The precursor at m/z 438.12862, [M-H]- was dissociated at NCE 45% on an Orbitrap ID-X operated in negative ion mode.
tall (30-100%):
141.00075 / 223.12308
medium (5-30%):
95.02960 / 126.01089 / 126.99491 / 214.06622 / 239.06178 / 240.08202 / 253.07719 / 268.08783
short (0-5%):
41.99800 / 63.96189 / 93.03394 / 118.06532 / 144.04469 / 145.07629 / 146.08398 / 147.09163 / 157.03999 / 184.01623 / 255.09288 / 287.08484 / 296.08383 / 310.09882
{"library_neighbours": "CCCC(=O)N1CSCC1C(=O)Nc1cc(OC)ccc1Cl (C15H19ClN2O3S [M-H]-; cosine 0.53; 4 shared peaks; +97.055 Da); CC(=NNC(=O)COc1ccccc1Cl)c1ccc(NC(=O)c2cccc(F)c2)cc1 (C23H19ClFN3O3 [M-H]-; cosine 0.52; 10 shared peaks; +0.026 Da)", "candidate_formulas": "C11H22F5N9S2 (-0.2 ppm), C23H22FN3O3S (-1.6 ppm), C23H20ClF2N5 (-3.7 ppm), C28H22ClNO2 (+4.5 ppm); 123 CHNOPSFCl formulas within 5 ppm", "formula": "C23H22FN3O3S", "precursor_ion": "C23H21FN3O3S-", "fragments": "223.12308 C15H15N2-; 141.00075 C6H5O2S-; 95.02960 C6H4F-"}
